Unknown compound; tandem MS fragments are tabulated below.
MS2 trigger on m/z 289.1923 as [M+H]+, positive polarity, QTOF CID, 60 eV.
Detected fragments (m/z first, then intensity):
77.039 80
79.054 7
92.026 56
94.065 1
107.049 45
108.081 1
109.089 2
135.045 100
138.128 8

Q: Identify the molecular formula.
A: C17H24N2O2
Q: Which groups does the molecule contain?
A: amide; methoxy; tertiary amine; benzene ring; piperidine
Q: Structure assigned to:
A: N-[(1-cyclopropylpiperidin-4-yl)methyl]-4-methoxybenzamide
Q: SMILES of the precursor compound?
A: COc1ccc(C(=O)NCC2CCN(C3CC3)CC2)cc1
